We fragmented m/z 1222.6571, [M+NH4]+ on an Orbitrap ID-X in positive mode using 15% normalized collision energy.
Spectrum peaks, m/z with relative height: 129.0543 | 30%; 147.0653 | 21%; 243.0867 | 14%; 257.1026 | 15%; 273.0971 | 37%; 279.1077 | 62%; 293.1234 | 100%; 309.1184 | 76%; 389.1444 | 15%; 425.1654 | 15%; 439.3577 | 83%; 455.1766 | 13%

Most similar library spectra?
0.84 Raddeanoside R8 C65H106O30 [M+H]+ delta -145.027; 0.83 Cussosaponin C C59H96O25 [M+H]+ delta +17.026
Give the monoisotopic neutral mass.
1204.6241
Top-ranked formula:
C59H96O25
SMILES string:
CC1OC(OC2C(CO)OC(OC(=O)C34CCC(C)(C)CC3C3=CCC5C6(C)CCC(OC7OCC(O)C(O)C7OC7OC(CO)C(O)C(O)C7OC7OC(C)C(O)C(O)C7O)C(C)(C)C6CCC5(C)C3(C)CC4)C(O)C2O)C(O)C(O)C1O
